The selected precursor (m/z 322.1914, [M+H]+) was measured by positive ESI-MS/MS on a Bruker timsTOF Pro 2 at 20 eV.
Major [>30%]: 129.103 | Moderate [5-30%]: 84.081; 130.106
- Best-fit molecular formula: C17H24FN3O2
- Which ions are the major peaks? 129.103 C6H13N2O+; 84.081 C5H10N+
- Best-matching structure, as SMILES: CC(C)(CNC(=O)NC1CCCCNC1=O)c1ccc(F)cc1
- Common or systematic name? 3-[2-(4-fluorophenyl)-2-methylpropyl]-1-(2-oxoazepan-3-yl)urea
